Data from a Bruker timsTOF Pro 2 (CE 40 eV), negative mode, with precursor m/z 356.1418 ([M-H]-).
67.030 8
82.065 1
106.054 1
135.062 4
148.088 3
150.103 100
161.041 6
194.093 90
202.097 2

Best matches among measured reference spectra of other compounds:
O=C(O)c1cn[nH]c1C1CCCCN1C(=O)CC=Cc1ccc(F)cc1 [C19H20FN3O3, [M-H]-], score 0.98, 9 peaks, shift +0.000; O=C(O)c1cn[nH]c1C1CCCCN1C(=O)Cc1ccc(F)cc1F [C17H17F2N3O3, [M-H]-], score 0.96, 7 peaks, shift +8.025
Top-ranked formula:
C19H20FN3O3
What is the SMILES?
c1(F)cccc(C=CCC(=O)N2CCCCC2c2[nH]ncc2C(=O)O)c1
